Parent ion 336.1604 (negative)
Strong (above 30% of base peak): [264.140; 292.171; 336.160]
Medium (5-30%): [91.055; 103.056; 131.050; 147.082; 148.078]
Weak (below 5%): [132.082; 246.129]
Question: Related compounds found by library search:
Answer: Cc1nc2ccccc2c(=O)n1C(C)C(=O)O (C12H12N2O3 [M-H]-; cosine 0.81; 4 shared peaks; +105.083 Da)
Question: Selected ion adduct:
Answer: [M-H]-
Question: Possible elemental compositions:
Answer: C13H24F5NO3 (+0.1 ppm), C21H23NO3 (-0.3 ppm), C16H26F3NOS (-3.1 ppm), C11H24FN7O2S (-5.8 ppm), C10H23N7O6 (-9.8 ppm); 36 CHNOPSFCl formulas within 10 ppm
Question: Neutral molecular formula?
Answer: C21H23NO3
Question: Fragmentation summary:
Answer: 292.171 C20H22NO-, 264.140 C18H18NO-, 148.078 C9H10NO-, 131.050 C9H7O-, 91.055 C7H7-
Question: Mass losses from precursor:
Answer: CO2 (carbon dioxide) to 292.171
Question: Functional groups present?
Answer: carboxylic acid, amide, benzene ring
Question: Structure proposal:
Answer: Cc1ccccc1C1(NC(=O)CCc2ccccc2C(=O)O)CCC1
Question: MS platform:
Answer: Bruker timsTOF Pro 2
Question: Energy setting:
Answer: stepped 20/40/60 eV
Question: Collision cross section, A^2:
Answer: 181.5
